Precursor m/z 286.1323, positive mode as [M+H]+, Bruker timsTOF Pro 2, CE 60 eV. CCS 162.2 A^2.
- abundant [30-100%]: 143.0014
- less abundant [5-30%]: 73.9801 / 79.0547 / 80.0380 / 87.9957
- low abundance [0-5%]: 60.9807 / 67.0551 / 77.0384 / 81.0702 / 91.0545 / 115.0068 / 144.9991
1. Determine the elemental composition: C13H20ClN3O2
2. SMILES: Cn1ncc(Cl)c1C(=O)NCC1CCOC(C)(C)C1
